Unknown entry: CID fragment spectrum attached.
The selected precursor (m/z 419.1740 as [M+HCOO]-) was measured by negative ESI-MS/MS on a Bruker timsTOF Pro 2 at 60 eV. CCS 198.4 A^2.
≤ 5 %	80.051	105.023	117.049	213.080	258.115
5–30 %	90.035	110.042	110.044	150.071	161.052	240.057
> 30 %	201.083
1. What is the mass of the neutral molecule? 374.1754
2. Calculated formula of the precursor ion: C20H24FN4O5-
3. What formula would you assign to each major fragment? 201.083 C12H10FN2-; 161.052 C9H6FN2-; 90.035 C6H4N-
4. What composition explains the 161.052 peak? C9H6FN2-
5. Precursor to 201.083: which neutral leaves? C8H14N2O5
6. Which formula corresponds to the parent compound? C19H23FN4O3
7. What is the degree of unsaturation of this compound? 10
8. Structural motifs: amide; lactam; methoxy; benzene ring; pyrazole; aryl fluoride
9. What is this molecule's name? N-{[(2R,3S)-2-[1-(4-fluorophenyl)-1H-pyrazol-4-yl]-1-methyl-5-oxopyrrolidin-3-yl]methyl}-2-methoxypropanamide
10. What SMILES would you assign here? COC(C)C(=O)NCC1CC(=O)N(C)C1c1cnn(-c2ccc(F)cc2)c1
